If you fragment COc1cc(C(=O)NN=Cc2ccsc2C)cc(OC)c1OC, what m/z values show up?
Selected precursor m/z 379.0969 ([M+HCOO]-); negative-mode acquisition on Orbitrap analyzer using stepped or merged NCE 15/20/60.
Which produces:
# over 30%
333.091
# 5 to 30%
41.998 137.024 153.019
# up to 5%
44.998 102.034 152.047 163.027 178.050 180.042 247.043
